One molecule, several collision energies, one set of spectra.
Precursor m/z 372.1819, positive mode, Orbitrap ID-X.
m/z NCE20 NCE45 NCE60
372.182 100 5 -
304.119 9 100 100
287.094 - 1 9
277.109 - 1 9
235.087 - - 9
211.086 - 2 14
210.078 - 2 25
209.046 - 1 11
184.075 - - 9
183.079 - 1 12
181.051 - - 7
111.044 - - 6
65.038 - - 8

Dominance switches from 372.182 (C22H22N5O+) to 304.119 (C17H14N5O+) across the collision energy range.
Anyone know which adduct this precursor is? [M+H]+
Give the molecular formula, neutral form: C22H21N5O
Please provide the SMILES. Nc1ncnc2c1c(-c1ccc(Oc3ccccc3)cc1)nn2C1CCCC1
